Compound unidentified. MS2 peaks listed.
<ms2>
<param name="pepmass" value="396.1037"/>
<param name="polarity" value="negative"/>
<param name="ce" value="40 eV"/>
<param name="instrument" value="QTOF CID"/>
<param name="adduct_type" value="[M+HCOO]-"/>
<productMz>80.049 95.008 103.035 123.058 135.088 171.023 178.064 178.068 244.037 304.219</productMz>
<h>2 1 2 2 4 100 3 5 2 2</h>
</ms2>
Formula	C16H18FN3O3S
Smiles	Cn1cc(C2CS(=O)(=O)CCCN2C(=O)c2cccc(F)c2)cn1
